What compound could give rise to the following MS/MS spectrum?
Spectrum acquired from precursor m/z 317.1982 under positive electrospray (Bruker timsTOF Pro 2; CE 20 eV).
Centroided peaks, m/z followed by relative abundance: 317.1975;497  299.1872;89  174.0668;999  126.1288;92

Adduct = [M+H]+
Neutral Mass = 316.1899
Precursor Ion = C17H25N4O2+
Fragments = 299.1872 C17H23N4O+, 174.0668 C9H8N3O+, 126.1288 C8H16N+
Neutral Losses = H2O (water) to 299.1872
Formula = C17H24N4O2
Rdbe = 8
Groups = amide, alcohol, pyrazole
Smiles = Cn1ncc(C(=O)N2CCC(O)CC(C)(C)C2)c1-n1cccc1
